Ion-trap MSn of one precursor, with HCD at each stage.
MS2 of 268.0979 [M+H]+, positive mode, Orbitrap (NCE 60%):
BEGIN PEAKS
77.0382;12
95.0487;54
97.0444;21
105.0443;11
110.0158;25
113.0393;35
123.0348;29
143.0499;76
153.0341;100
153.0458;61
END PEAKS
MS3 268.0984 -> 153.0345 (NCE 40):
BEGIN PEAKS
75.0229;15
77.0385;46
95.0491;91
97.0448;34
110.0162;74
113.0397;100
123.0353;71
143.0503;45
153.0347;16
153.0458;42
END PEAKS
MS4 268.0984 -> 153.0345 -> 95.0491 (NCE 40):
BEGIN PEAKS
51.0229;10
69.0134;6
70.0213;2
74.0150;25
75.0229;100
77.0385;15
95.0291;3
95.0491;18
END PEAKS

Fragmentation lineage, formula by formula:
C13H15FNO4+ -(C5H9NO2)-> C8H6FO2+
Q: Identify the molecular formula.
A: C13H14FNO4
Q: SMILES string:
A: COc1cc(C(=O)N2CCC(C(=O)O)C2)ccc1F
